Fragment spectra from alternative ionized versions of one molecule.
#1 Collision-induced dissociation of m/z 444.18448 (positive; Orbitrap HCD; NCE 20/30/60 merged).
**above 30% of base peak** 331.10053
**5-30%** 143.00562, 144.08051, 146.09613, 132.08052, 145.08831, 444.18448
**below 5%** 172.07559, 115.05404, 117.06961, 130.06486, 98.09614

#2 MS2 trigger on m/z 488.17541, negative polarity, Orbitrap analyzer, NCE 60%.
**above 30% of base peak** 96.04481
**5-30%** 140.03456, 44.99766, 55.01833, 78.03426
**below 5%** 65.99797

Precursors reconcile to 443.1772 from 444.18448 as [M+H]+; 443.1772 from 488.17541 as [M+HCOO]-.
{"formula": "C24H27ClFN3O2", "fragments": "from the [M+HCOO]- precursor, 96.04481 C5H6NO-, 78.03426 C5H4N-, 55.01833 C3H3O-", "smiles": "c1(Cl)cc(F)ccc1CNC(=O)CN1CCc2ccccc2C1C(=O)N1CCCCC1", "name": "N-[(2-CHLORO-4-FLUOROPHENYL)METHYL]-2-[1-(PIPERIDINE-1-CARBONYL)-1,2,3,4-TETRAHYDROISOQUINOLIN-2-YL]ACETAMIDE"}
